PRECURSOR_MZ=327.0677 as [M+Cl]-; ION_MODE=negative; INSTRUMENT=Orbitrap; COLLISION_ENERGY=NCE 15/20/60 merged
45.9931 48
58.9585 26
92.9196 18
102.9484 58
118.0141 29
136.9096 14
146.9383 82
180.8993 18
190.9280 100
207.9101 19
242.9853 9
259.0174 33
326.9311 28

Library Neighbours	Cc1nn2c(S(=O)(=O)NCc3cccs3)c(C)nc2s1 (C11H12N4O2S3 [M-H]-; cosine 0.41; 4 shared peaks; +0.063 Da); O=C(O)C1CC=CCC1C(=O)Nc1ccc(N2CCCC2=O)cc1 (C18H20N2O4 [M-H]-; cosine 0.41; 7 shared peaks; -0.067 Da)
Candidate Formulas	C12H20O6S (+0.8 ppm), C15H17ClN2O2 (+1.5 ppm), C11H18FN2O4P (-1.8 ppm), C9H18F2O8 (+4.5 ppm), C11H15F3N4S (+4.6 ppm); 21 CHNOPSFCl formulas within 5 ppm
Formula	C15H17ClN2O2
Class	Benzenoids / Phenol ethers
Smiles	CC(C)(C)C(=O)C(Oc1ccc(Cl)cc1)n1ccnc1
Name	Climbazole
